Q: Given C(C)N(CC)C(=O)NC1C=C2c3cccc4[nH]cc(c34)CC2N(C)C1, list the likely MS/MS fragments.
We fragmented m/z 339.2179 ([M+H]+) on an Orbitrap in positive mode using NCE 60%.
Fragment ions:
223.1227	23 "C15H15N2+"
221.1072	60 "C15H13N2+"
220.0993	16 "C15H12N2+"
208.0993	28 "C14H12N2+"
207.0914	32 "C14H11N2+"
206.0837	6 "C14H10N2+"
194.0961	20 "C14H12N+"
192.0804	100 "C14H10N+"
191.0726	33 "C14H9N+"
182.0963	12 "C13H12N+"
180.0806	42 "C13H10N+"
168.0806	10 "C12H10N+"
167.0727	38 "C12H9N+"
165.0696	11 "C13H9+"
154.0647	7 "C11H8N+"
153.0695	5 "C12H9+"
